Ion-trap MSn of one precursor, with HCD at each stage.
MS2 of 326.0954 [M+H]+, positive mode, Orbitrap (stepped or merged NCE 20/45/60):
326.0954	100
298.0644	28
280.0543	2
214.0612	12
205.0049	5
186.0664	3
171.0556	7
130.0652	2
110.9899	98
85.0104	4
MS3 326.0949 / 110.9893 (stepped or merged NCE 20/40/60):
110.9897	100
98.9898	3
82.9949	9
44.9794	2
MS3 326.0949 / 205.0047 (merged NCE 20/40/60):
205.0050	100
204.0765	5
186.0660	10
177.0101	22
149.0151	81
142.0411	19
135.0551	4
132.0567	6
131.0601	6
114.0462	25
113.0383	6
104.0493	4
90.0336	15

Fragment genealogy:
C17H16N3O2S+, minus C12H13N3O gives C5H3OS+
Q: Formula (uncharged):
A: C17H15N3O2S
Q: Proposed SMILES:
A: c1csc(C(=O)Nc2cccc(-c3ccc(OCC)nn3)c2)c1
Q: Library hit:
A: N-[3-(6-ethoxypyridazin-3-yl)phenyl]thiophene-2-carboxamide
